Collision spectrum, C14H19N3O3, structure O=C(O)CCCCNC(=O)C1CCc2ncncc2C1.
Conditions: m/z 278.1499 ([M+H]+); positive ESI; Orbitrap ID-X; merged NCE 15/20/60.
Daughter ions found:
#	m/e	norm. int.	Ion
1	55.054	4	C4H7+
2	56.049	6	C3H6N+
3	79.054	12
4	100.076	37	C5H10NO+
5	104.049	2	C7H6N+
6	106.065	16	C7H8N+
7	118.052	4	C7H6N2+
8	124.076	3	C7H10NO+
9	131.060	16	C8H7N2+
10	133.076	69	C8H9N2+
11	161.071	38	C9H9N2O+
12	278.150	100	C14H20N3O3+
